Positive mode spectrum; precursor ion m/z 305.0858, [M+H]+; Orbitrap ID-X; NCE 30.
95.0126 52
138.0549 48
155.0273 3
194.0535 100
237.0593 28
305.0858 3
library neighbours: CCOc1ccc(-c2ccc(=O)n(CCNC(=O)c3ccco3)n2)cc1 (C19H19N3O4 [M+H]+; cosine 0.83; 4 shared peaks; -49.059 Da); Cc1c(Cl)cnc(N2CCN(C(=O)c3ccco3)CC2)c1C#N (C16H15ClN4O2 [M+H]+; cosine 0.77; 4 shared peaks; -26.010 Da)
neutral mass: 304.0783
formula: C11H11F3N4O3
fragments: 194.0535 C6H7F3N3O+; 138.0549 C7H8NO2+; 95.0126 C5H3O2+
groups: amide, furan, trifluoromethyl
smiles: Cn1c(C(F)(F)F)nn(CCNC(=O)c2ccco2)c1=O
